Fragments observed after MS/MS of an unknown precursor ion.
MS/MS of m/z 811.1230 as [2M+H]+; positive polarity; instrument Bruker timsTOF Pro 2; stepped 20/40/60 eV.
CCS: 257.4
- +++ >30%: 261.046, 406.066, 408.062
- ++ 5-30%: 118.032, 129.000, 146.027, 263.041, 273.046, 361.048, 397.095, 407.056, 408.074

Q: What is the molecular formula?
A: C15H20ClN3O4S2
Q: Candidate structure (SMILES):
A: NC(=O)CSCCC(=O)Nc1ccc(Cl)c(S(=O)(=O)N2CCCC2)c1
